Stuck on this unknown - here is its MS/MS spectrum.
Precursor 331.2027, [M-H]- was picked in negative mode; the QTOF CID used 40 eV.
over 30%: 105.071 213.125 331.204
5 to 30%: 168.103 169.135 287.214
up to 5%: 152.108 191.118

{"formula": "C19H28N2O3", "smiles": "Cc1ccccc1CCNC(=O)CN1CCCC(CC(=O)O)CC1"}
